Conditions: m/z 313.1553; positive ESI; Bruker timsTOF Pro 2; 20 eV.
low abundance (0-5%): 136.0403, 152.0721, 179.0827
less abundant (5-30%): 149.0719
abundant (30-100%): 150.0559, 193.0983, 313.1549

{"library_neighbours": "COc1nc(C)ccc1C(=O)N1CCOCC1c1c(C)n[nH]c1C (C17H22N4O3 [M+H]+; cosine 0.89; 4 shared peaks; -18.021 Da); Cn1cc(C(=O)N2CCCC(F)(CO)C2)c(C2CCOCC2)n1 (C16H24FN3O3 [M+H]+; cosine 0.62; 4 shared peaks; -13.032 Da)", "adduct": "[M+H]+", "neutral_mass": "312.1474", "candidate_formulas": "C12H26Cl2N4O (-1.1 ppm), C18H20N2O3 (+2.0 ppm), C12H21N6O2P (+5.3 ppm), C10H25ClN6OS (-6.0 ppm), C11H25N2O6P (+9.6 ppm); 37 CHNOPSFCl formulas within 10 ppm", "formula": "C18H20N2O3", "fragments": "193.0983 C10H13N2O2+, 150.0559 C8H8NO2+, 149.0719 C8H9N2O+", "smiles": "COc1nc(C)ccc1C(=O)N1CCOCC1c1ccccc1", "name": "4-(2-methoxy-6-methylpyridine-3-carbonyl)-3-phenylmorpholine"}
